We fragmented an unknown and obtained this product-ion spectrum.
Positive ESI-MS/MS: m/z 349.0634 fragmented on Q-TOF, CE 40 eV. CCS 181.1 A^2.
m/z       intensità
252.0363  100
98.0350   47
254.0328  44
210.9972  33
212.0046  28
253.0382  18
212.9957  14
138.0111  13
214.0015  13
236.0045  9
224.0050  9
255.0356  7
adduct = [M+H]+
formula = C14H13ClN6OS
smiles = C=CCn1c(SCc2nc(=O)[nH][nH]2)nnc1-c1cccc(Cl)c1
